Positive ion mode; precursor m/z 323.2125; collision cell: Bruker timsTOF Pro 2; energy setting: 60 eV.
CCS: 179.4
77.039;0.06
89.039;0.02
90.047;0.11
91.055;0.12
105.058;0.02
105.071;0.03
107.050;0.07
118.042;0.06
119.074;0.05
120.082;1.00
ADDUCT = [M+H]+
NEUTRAL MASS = 322.2045
FORMULA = C21H26N2O
FRAGMENTS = 120.082 C8H10N+, 118.042 C8H6O+, 107.050 C7H7O+, 91.055 C7H7+, 90.047 C7H6+
SMILES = CNC(=O)c1ccc(CN2CCCC(c3ccccc3)CC2)cc1
